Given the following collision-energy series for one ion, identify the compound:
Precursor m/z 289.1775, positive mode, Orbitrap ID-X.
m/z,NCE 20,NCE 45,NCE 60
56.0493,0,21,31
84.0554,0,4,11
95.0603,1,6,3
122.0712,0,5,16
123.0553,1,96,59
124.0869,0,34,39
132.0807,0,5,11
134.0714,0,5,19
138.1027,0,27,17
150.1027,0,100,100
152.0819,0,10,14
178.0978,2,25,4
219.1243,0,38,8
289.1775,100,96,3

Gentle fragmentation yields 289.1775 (C14H21N6O+) as the main ion, while stronger fragmentation makes 150.1027 (C8H12N3+) the main ion.
ADDUCT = [M+H]+
FRAGMENTS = 178.0978 C9H12N3O+, 152.0819 C7H10N3O+, 150.1027 C8H12N3+, 138.1027 C7H12N3+, 134.0714 C7H8N3+, 124.0869 C6H10N3+, 123.0553 C6H7N2O+, 122.0712 C6H8N3+
FORMULA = C14H20N6O
SMILES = COc1nc(C)cc(N2CCC(c3nncn3C)CC2)n1
